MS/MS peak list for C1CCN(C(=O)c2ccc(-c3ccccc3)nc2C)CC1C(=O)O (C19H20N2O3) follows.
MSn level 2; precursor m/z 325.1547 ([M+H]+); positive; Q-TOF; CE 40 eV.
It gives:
MAJOR (30-100%): 168.082 [C12H10N+]; 196.077 [C13H10NO+]
MODERATE (5-30%): 141.071; 198.092 [C13H12NO+]; 325.156 [C19H21N2O3+]
MINOR (0-5%): 167.074 [C12H9N+]; 170.097 [C12H12N+]
